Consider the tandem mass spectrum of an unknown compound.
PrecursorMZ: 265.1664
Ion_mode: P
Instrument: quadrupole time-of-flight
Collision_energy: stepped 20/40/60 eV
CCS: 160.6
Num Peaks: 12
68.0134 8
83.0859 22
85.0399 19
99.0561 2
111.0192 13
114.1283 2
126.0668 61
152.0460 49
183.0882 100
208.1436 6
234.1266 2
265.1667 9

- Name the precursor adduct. [M+H]+
- Exact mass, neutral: 264.1586
- Elemental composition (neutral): C13H20N4O2
- Functional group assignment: methoxy; urea; pyrimidine
- Candidate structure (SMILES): COc1cc(NC(=O)N(C)C(C)C2(C)CC2)ncn1
- What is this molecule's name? 1-(6-methoxypyrimidin-4-yl)-3-methyl-3-[1-(1-methylcyclopropyl)ethyl]urea
